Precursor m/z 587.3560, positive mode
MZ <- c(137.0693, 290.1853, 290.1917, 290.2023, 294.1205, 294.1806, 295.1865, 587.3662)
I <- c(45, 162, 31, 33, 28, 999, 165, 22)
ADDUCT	[2M+H]+
FORMULA	C15H23N3O3
FRAGMENTS	294.1806 C15H24N3O3+; 137.0693 C7H9N2O+
GROUPS	carboxylic acid; amide; piperidine; pyrazole
NAME	3-[1-(1,3,5-trimethyl-1H-pyrazole-4-carbonyl)piperidin-3-yl]propanoic acid
SMILES	O=C(c1c(C)nn(C)c1C)N1CCCC(CCC(=O)O)C1
INSTRUMENT	Bruker timsTOF Pro 2
COLLISION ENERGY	20 eV
CCS	230.3
